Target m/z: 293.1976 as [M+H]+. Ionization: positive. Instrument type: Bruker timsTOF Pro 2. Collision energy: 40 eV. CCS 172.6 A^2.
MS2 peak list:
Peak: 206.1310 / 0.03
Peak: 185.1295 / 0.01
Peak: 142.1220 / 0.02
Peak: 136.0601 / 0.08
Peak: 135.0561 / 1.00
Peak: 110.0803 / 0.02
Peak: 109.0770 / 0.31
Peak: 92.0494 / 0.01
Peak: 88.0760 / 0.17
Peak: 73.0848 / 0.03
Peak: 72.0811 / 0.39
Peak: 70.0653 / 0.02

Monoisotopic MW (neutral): 292.1899
Report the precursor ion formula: C15H25N4O2+
Which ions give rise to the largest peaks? 135.0561 C7H7N2O+, 109.0770 C6H9N2+, 88.0760 C4H10NO+, 72.0811 C4H10N+
Elemental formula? C15H24N4O2
Structural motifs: tertiary amine, urea, pyridine, morpholine
Connectivity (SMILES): N(CC(C)(C)N1CCOCC1)C(=O)Nc1ccnc(C)c1
Name: 1-[2-methyl-2-(morpholin-4-yl)propyl]-3-(2-methylpyridin-4-yl)urea
